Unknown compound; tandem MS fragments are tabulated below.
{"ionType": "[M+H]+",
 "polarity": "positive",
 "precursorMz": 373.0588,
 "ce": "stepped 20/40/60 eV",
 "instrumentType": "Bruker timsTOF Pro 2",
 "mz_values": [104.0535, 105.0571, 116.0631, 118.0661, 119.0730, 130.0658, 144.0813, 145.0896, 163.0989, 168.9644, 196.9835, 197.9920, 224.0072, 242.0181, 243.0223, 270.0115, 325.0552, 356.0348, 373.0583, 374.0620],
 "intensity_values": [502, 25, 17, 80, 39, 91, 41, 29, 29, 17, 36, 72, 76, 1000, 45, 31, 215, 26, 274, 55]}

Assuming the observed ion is [M+H]+, M is 373.0588 - 1.0073 = 372.0515 Da.
The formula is C15H21BrN2O2S (+2.2 ppm, RDBE 6).
Explained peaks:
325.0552 C14H18BrN2O2+, loss of methanethiol (CH4S)
270.0115 C11H13BrNO2+, loss of C4H9NS
242.0181 C10H13BrNO+, loss of C5H9NOS
224.0072 C10H11BrN+, loss of C5H11NO2S
197.9920 C8H9BrN+, loss of C7H13NO2S
196.9835 C8H8BrN+, loss of C7H14NO2S
144.0813 C10H10N+, loss of C5H12BrNO2S
130.0658 C9H8N+, loss of C6H14BrNO2S
104.0535 C4H10NS+, loss of C11H12BrNO2
Substructures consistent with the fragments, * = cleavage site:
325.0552 *CCC(N)C(=O)N1CCOC(c2ccccc2Br)C1
270.0115 *C(=O)N1CCOC(c2ccccc2Br)C1
242.0181 *N1CCOC(c2ccccc2Br)C1
104.0535 *C(N)CCSC
The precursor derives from 2-amino-1-[2-(2-bromophenyl)morpholin-4-yl]-4-(methylsulfanyl)butan-1-one (C15H21BrN2O2S), SMILES c1(Br)ccccc1C1CN(C(=O)C(N)CCSC)CCO1.
